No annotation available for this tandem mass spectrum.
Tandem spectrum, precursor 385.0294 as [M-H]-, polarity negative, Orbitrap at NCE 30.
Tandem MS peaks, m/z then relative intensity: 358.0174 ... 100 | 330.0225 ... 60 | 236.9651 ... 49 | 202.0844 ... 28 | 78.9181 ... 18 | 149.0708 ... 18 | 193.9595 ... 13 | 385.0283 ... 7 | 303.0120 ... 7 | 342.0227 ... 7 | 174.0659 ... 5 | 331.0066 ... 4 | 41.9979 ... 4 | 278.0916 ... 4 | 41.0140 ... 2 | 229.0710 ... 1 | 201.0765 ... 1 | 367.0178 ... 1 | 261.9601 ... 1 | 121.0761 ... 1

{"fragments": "358.0174 C16H13BrN3O2-; 278.0916 C16H12N3O2-; 202.0844 C10H10N4O-; 174.0659 C9H8N3O-; 78.9181 Br-; 41.9979 CNO-", "diagnostic_ions": "78.9181 = bromide; 41.9979 = cyanate", "formula": "C17H15BrN4O2", "rdbe": "12", "smiles": "O=C(Cn1c2c(c(=O)n3ncnc13)CCCC2)c1ccc(Br)cc1"}
